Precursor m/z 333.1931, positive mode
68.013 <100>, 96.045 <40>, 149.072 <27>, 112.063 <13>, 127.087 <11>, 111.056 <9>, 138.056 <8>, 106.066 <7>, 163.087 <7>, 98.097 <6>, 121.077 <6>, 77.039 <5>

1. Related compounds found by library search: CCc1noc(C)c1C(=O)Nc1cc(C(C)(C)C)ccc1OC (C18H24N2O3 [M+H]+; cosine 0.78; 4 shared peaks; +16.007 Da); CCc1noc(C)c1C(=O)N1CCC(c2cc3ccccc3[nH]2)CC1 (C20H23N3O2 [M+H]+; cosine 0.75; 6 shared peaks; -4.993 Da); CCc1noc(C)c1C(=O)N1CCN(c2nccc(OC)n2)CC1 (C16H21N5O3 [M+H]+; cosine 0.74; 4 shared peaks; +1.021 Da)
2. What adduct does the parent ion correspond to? [M+H]+
3. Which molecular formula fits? C17H24N4O3
4. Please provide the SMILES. O=C(c1c(CC)noc1C)N1CCCC1c1c(C)nn(C)c1OC
5. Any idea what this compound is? 3-ethyl-4-[2-(5-methoxy-1,3-dimethyl-1H-pyrazol-4-yl)pyrrolidine-1-carbonyl]-5-methyl-1,2-oxazole
6. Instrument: Bruker timsTOF Pro 2
7. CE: 60 eV
8. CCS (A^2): 180.8
